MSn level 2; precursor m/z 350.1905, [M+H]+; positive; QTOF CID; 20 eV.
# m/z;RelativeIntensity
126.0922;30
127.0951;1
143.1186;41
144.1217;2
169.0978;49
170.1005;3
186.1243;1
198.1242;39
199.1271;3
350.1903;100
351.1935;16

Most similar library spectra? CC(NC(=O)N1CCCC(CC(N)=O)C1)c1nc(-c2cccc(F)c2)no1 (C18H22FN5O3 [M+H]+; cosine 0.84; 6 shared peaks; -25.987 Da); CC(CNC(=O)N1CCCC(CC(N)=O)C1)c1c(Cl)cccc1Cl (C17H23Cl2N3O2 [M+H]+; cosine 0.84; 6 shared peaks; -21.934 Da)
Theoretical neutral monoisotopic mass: 349.1824
Formula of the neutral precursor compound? C18H27N3O2S
Connectivity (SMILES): NC(=O)CC1CCCN(C(=O)NCC2(c3cccs3)CCCC2)C1
